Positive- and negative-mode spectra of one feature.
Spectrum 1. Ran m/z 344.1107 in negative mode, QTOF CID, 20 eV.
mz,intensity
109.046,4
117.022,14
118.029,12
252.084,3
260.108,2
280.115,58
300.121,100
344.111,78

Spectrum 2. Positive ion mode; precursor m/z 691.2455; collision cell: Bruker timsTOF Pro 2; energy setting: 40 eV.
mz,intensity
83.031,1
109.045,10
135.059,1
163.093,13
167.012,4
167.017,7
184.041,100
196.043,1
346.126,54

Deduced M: 345.1180 from 344.1107 as [M-H]-, 345.1191 from 691.2455 as [2M+H]+.
- What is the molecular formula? C19H17F2NO3
- Annotated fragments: from the [2M+H]+ precursor, 184.041 C8H7FNO3+, 109.045 C7H6F+
- Assigned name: 3-fluoro-4-({1-[(3-fluorophenyl)methyl]cyclobutyl}carbamoyl)benzoic acid
- SMILES: O=C(O)c1ccc(C(=O)NC2(Cc3cccc(F)c3)CCC2)c(F)c1
